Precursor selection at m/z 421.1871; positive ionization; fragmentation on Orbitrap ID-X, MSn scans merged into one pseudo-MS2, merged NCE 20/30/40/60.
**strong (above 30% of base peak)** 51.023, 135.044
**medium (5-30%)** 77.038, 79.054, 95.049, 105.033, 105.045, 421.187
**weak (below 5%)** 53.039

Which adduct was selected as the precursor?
[M+H]+
Formula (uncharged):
C23H24N4O4
Main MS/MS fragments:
135.044 C8H7O2+, 95.049 C6H7O+, 51.023 C4H3+
Which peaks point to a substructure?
135.044 = methylenedioxybenzyl or methoxybenzoyl; 77.038 = phenyl
Q: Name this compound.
ETHYL 4-{4-[(2H-1,3-BENZODIOXOL-5-YL)METHYL]PIPERAZIN-1-YL}QUINAZOLINE-2-CARBOXYLATE
Connectivity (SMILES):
CCOC(=O)c1nc(N2CCN(Cc3ccc4c(c3)OCO4)CC2)c2ccccc2n1
